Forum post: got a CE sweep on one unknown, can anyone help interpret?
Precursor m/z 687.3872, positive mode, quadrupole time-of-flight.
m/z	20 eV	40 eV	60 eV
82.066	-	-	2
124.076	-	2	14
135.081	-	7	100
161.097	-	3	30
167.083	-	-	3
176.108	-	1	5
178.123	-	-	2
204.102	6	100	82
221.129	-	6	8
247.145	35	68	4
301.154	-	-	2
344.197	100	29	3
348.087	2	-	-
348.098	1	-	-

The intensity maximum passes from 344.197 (C19H26N3O3+) at low energy to 135.081 (C9H11O+) at high energy.
ADDUCT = [2M+H]+
FORMULA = C19H25N3O3
NAME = N-[1-(3,5-dimethyl-1,2-oxazol-4-yl)ethyl]-7-methoxy-2,3,4,5-tetrahydro-1H-2-benzazepine-2-carboxamide
SMILES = COc1ccc2c(c1)CCCN(C(=O)NC(C)c1c(C)noc1C)C2
